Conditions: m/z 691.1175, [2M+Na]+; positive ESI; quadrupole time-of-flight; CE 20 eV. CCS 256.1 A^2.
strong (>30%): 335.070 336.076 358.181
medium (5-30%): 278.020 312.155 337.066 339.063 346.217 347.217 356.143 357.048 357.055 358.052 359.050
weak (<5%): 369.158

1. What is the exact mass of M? 334.0640
2. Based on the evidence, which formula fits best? C17H16Cl2N2O
3. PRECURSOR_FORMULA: C34H32Cl4N4NaO2+
